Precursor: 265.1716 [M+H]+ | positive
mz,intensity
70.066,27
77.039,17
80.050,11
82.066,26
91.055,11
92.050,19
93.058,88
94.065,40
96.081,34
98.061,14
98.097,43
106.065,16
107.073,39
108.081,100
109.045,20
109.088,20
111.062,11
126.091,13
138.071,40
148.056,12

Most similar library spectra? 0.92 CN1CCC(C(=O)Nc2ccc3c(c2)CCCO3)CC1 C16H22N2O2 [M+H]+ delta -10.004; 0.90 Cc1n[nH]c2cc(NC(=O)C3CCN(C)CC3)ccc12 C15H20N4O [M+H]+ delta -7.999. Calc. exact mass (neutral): 264.1638. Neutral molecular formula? C15H21FN2O. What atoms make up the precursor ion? C15H22FN2O+. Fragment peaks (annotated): 108.081 C7H10N+, 98.097 C6H12N+, 93.058 C6H7N+. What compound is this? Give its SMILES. CCc1cc(NC(=O)C2CCN(C)CC2)ccc1F. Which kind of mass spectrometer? Bruker timsTOF Pro 2. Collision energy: 60 eV. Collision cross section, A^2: 168.6.
